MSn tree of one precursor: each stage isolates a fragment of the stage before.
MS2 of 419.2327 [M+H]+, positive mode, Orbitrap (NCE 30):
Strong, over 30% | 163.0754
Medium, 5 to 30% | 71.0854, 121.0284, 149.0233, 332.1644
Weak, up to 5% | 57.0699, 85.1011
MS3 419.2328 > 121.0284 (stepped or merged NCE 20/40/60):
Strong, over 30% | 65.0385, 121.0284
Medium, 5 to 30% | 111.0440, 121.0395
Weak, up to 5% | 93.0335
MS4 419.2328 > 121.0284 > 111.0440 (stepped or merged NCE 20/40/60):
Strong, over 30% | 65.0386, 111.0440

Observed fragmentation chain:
C26H31N2O3+ -(C19H26N2O)-> C7H5O2+
Q: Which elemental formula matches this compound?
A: C26H30N2O3
Q: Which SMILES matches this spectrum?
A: CC(C)Oc1ccc(C(=O)NCC(c2cccc3ccccc23)N2CCOCC2)cc1
